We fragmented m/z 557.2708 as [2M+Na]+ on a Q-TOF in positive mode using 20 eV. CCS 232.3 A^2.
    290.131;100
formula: C13H21N3OS
